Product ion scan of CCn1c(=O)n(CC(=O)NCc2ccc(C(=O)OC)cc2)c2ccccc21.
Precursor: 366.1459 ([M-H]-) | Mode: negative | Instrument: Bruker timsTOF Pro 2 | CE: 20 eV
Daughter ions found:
366.146	827	C20H20N3O4-
204.068	42	C11H10NO3-
190.052	79	C10H8NO3-
175.088	583	C10H11N2O-
161.072	999	C9H9N2O-
147.059	22
133.040	104	C7H5N2O-
Ion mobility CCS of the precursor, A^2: 193.7
